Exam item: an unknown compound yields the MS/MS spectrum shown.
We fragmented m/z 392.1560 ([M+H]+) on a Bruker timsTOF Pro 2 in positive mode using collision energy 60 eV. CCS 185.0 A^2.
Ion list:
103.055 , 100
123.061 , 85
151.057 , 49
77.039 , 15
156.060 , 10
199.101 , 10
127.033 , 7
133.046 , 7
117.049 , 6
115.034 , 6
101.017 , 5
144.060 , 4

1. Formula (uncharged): C18H22FN5O2S
2. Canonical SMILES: N1(C(=O)NC2CCOc3ccc(F)cc32)CCN(c2nc(CC)ns2)CC1
3. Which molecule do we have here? 4-(3-ethyl-1,2,4-thiadiazol-5-yl)-N-(6-fluoro-3,4-dihydro-2H-1-benzopyran-4-yl)piperazine-1-carboxamide
